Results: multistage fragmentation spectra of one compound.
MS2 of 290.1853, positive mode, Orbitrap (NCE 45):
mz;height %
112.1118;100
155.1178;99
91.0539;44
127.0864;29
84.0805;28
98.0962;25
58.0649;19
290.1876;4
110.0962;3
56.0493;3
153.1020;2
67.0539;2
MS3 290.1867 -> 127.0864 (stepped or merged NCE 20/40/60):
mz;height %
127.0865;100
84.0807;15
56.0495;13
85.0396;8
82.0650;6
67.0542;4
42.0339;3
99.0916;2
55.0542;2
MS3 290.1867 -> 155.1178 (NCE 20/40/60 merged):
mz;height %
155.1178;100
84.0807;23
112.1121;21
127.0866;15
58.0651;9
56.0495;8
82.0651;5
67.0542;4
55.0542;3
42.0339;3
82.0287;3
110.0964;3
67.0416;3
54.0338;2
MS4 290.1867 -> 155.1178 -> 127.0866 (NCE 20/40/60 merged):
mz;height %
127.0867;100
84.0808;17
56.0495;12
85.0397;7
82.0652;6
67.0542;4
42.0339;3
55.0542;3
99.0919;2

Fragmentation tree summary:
C16H24N3O2+ -(C10H13NO)-> C6H11N2O+
C16H24N3O2+ -(C8H9NO)-> C8H15N2O+ -(C2H4)-> C6H11N2O+
adduct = [M+H]+
formula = C16H23N3O2
smiles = CCN1CCCC1CNC(=O)C(=O)NCc1ccccc1
